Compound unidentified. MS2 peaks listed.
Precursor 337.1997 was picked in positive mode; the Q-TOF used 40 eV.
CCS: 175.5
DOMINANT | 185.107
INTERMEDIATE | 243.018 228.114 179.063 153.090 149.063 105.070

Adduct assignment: [M+Na]+. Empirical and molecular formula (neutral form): C18H26N4O. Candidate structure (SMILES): Cc1n[nH]c(C)c1CNC1CCN(c2cccc(OC)c2)CC1. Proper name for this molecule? N-[(3,5-dimethyl-1H-pyrazol-4-yl)methyl]-1-(3-methoxyphenyl)piperidin-4-amine.
